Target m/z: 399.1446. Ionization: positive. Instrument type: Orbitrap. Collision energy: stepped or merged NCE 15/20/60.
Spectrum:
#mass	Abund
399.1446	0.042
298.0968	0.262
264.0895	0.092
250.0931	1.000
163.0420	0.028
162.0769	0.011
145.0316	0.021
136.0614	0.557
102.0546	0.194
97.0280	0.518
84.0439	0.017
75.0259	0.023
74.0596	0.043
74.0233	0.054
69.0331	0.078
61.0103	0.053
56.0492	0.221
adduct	[M]+
formula	C15H23N6O5S+
np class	Carbohydrates; Nucleosides; Purine nucleos(t)ides
smiles	C1(n2cnc3c(N)ncnc32)OC(C[S+](C)CCC(N)C(=O)O)C(O)C1O
name	S-adenosyl-L-methionine
